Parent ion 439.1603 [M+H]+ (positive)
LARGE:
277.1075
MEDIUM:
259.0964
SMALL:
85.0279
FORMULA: C21H26O10
PRECURSOR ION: C21H27O10+
CLASS: Organoheterocyclic compounds > Benzopyrans > 1-benzopyrans
NP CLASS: Polyketides > Chromanes
SMILES: Cc1cc(=O)c2c(O)c3c(cc2o1)OC(C(C)(C)OC1OC(CO)C(O)C(O)C1O)C3
NAME: Monnieriside g
REPORTED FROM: Cnidium monnieri
INSTRUMENT: Orbitrap ID-X
COLLISION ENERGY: NCE 20%
